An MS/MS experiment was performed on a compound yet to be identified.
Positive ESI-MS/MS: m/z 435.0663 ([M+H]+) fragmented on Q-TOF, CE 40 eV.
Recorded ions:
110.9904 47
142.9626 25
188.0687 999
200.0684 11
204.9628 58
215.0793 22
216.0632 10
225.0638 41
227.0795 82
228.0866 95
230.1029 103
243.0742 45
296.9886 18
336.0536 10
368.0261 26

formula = C17H17F3N2O4S2
smiles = COC(=O)c1sccc1S(=O)(=O)N1CCN(c2cccc(C(F)(F)F)c2)CC1
